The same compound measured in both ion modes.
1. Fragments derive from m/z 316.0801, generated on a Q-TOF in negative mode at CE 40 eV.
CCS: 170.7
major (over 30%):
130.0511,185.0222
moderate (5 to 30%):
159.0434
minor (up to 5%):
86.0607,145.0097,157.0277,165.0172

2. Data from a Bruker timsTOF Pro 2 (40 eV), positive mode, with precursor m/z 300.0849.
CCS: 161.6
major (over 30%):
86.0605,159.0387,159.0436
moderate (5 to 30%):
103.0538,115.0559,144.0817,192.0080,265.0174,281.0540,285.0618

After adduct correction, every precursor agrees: 317.0874 from 316.0801 as [M-H]-; 317.0882 from 300.0849 as [M+H-H2O]+.
Elemental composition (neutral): C14H14F3NO4
Write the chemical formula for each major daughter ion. from the [M+H-H2O]+ precursor, 285.0618 C13H10F3NO3+; 159.0436 C10H7O2+; 103.0538 C8H7+; 86.0605 C4H8NO+
Name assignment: 4-{2-[4-(trifluoromethyl)phenyl]acetyl}morpholine-3-carboxylic acid
Structure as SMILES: N1(C(=O)Cc2ccc(C(F)(F)F)cc2)CCOCC1C(=O)O
